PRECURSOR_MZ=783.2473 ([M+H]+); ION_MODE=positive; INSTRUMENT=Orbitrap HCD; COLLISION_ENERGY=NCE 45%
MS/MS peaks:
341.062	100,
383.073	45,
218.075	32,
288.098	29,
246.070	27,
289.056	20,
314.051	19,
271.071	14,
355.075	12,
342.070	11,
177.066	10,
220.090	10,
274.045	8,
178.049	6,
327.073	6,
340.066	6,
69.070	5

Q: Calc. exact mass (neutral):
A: 782.2402
Q: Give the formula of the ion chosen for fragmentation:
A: C39H40ClN8O6S+
Q: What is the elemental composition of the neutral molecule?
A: C39H39ClN8O6S
Q: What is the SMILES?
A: Cc1sc2c(c1C)C(c1ccc(Cl)cc1)=NC(CC(=O)NCCCCCC(=O)NCc1cccc3c1C(=O)N(C1CCC(=O)NC1=O)C3=O)c1nnc(C)n1-2
Q: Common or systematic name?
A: PROTAC BET Degrader-10
